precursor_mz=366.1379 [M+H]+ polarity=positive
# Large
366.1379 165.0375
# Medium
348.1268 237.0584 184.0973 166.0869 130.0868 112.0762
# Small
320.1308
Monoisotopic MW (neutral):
365.1297
Which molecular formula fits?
C18H23NO5S
Which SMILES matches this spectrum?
O=C(O)C1CCCN(C(=O)CCS(=O)(=O)c2ccc3c(c2)CCC3)C1
MS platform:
Bruker timsTOF Pro 2
Collision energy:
20 eV
CCS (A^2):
187.6
